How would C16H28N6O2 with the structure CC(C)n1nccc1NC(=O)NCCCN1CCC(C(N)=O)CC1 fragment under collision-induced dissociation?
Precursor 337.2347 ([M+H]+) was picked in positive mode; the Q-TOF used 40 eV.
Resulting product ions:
> 30 %: 212.140 [C10H18N3O2+] / 110.035 [C4H4N3O+] / 195.114 [C10H15N2O2+] / 209.140 [C10H17N4O+]
5–30 %: 152.082 [C7H10N3O+] / 169.134 [C9H17N2O+] / 167.093 [C7H11N4O+] / 139.062 [C5H7N4O+] / 84.056 [C3H6N3+] / 141.103 [C7H13N2O+] / 126.103 [C6H12N3+] / 186.161 [C9H20N3O+] / 126.092 [C7H12NO+] / 167.118 [C9H15N2O+] / 112.076 [C6H10NO+]
≤ 5 %: 181.109 [C8H13N4O+] / 96.056 [C4H6N3+] / 98.096 [C6H12N+] / 124.076 [C7H10NO+] / 138.103 [C7H12N3+]
